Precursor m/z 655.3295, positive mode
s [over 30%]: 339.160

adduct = [2M+Na]+
formula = C17H21FN4O
precursor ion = C34H42F2N8NaO2+
instrument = Bruker timsTOF Pro 2
collision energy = stepped 20/40/60 eV
ccs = 244.8
